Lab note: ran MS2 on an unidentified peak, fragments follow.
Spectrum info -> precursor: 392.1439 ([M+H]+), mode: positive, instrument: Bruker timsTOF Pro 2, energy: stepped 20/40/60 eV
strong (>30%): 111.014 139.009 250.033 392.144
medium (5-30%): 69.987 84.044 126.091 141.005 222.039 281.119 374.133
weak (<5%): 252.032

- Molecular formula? C19H22FN3O3S
- Compound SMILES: Cc1nc(COc2ccc(F)cc2)sc1C(=O)NC1CCN(C(C)C)C1=O
